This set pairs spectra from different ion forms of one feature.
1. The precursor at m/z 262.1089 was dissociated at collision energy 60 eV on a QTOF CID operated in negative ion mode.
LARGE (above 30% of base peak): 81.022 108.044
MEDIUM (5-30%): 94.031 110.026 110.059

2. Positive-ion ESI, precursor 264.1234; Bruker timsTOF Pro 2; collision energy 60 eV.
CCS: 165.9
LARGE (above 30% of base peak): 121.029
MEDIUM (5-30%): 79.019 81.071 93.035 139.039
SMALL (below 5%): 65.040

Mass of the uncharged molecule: 263.1162 from 262.1089 as [M-H]-, 263.1161 from 264.1234 as [M+H]+.
FORMULA	C14H17NO4
FRAGMENTS	from the [M-H]- precursor, 110.026 C5H4NO2-; 108.044 C6H6NO-; 94.031 C5H4NO-
SMILES	Cc1oc(CNC(=O)C2CC=CCC2)cc1C(=O)O
NAME	5-{[(cyclohex-3-en-1-yl)formamido]methyl}-2-methylfuran-3-carboxylic acid
